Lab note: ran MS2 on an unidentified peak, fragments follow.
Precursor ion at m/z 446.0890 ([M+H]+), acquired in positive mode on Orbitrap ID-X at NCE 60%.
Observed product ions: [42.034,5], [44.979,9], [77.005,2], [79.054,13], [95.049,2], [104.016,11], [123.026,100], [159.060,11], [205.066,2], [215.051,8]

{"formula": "C22H20FNO4S2", "smiles": "O=C(c1cccc(Oc2ccc(F)cc2)c1)N1CCC(c2cccs2)S(=O)(=O)CC1"}
